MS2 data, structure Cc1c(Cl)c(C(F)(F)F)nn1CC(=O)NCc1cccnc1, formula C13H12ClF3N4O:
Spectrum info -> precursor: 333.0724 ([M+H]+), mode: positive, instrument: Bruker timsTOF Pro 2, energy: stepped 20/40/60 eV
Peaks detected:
Intense:
92.050, 333.073, 313.066
Moderate:
179.019, 65.039, 135.056
Faint:
197.010, 121.077, 152.008, 119.061, 132.002, 107.061, 144.050, 80.050
